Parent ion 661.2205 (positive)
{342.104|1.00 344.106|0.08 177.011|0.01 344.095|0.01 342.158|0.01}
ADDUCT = [2M+Na]+
FORMULA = C16H18FN3OS
FRAGMENTS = 342.104 C16H18FN3NaOS+
SMILES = Cc1csc(CNC(=O)N(Cc2ccc(F)cc2)C2CC2)n1
INSTRUMENT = Bruker timsTOF Pro 2
COLLISION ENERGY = 40 eV
CCS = 243.8
